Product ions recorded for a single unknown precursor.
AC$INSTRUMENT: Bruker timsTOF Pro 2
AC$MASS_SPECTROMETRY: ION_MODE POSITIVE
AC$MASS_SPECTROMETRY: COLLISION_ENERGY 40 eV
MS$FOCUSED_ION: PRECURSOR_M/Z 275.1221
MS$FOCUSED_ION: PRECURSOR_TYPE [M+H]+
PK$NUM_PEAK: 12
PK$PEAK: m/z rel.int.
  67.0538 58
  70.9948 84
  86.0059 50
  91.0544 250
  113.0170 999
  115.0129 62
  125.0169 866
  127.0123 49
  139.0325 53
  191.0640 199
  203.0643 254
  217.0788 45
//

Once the [M+H]+ adduct is accounted for, M = 275.1221 - 1.0073 = 274.1148 Da.
Mass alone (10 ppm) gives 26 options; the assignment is C15H18N2OS, error +3.1 ppm, RDBE 8.
MS2 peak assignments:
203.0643 C11H11N2S+, loss of C4H8O
191.0640 C10H11N2S+, loss of C5H8O
139.0325 C6H7N2S+, loss of C9H12O
125.0169 C5H5N2S+, loss of C10H14O
113.0170 C4H5N2S+, loss of C11H14O
91.0544 C7H7+, loss of C8H12N2OS; benzyl/tropylium
67.0538 C5H7+, loss of C10H12N2OS
Best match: c1ccc(Cc2csc(NC3CCOCC3)n2)cc1 [C15H18N2OS]
